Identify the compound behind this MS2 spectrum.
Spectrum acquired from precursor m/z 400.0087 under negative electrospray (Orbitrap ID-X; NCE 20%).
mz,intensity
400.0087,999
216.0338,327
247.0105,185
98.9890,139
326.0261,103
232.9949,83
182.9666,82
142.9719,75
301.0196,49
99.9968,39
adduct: [M-H]-
precursor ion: C17H11ClN5OS2-
formula: C17H12ClN5OS2
smiles: O=C(CSc1ccc(Cl)cc1)Nc1ccc(-c2nn3cnnc3s2)cc1
